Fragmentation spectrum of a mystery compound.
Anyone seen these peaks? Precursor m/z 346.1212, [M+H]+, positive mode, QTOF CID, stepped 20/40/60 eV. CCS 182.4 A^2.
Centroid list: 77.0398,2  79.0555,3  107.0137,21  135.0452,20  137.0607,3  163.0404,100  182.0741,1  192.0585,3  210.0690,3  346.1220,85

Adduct [M+H]+ -> M = 346.1212 - 1.0073 = 345.1139 Da
Accurate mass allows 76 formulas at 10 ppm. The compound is C19H20ClNO3 (+2.2 ppm, 10 rings plus double bonds).
Fragment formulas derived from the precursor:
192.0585 C11H11ClN+, loss of C8H10O3
163.0404 C9H7O3+, loss of C10H14ClN
137.0607 C8H9O2+, loss of C11H12ClNO
135.0452 C8H7O2+, loss of C11H14ClNO
107.0137 C6H3O2+, loss of C13H18ClNO
In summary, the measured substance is CCc1ccc(Cl)c(CC)c1NC(=O)c1ccc2c(c1)OCCO2, of composition C19H20ClNO3.
